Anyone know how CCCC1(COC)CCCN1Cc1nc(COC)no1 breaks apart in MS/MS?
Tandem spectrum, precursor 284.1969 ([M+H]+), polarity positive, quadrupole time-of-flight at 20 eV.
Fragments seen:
S, 30-100%:
170.155 [C10H20NO+]
M, 5-30%:
128.108 [C7H14NO+] / 138.128 [C9H16N+]
W, 0-5%:
140.144 [C9H18N+]
CCS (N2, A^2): 167.1
